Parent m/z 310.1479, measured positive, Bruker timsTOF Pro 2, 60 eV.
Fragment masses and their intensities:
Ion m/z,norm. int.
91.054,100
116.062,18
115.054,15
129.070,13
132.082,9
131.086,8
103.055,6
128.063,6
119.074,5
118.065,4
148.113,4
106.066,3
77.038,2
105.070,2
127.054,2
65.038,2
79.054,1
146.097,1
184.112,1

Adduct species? [M+H]+. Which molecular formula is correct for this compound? C16H23NO3S. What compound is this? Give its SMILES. CCCS(=O)(=O)C(C)C(=O)NCC1(c2ccccc2)CC1. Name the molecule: N-[(1-phenylcyclopropyl)methyl]-2-(propane-1-sulfonyl)propanamide.
